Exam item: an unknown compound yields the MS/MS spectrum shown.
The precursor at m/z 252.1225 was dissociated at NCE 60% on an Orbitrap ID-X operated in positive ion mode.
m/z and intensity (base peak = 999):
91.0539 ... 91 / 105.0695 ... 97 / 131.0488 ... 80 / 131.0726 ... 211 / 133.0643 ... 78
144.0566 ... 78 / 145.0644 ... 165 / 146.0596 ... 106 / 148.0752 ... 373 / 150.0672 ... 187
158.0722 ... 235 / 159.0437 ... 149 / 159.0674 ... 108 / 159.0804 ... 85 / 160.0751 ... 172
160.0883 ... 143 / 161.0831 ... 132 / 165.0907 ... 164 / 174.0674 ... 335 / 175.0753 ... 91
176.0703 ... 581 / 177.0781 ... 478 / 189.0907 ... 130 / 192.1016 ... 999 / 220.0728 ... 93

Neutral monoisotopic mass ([M+H]+): 252.1225 - 1.0073 = 251.1152 Da
Against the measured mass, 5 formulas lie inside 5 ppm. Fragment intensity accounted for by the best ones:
C8H18ClN5O2 +1.3 ppm, 67%
C7H18N5O3P +2.0 ppm, 91%
C13H17NO4 -2.1 ppm, 97%
C14H18FNS +3.3 ppm, 7%
Fragment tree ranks C13H17NO4 first (-2.1 ppm, RDBE 6).
Key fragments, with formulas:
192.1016 C11H14NO2+, loss of acetic acid (C2H4O2)
177.0781 C10H11NO2+, loss of C3H7O2
176.0703 C10H10NO2+, loss of C3H8O2
174.0674 C11H10O2+, loss of C2H8NO2
158.0722 C11H10O+, loss of C2H8NO3
148.0752 C9H10NO+, loss of C4H8O3
131.0726 C9H9N+, loss of C4H9O4
Which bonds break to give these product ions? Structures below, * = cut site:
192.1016 *C1NCCc2cc(OC)c(OC)cc21
The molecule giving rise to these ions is COc1cc2c(cc1OC)C(CC(=O)O)NCC2 (C13H17NO4).
What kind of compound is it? Organoheterocyclic compounds > Tetrahydroisoquinolines
